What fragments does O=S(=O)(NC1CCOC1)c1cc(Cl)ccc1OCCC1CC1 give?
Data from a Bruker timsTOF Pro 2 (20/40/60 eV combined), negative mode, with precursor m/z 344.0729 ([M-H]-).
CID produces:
INTENSE: 276.011 [C10H11ClNO4S-], 344.074 [C15H19ClNO4S-]
MODERATE: 125.987, 126.996 [C6H4ClO-], 141.982
FAINT: 190.957 [C6H4ClO3S-], 205.969 [C6H5ClNO3S-]
CCS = 177.5
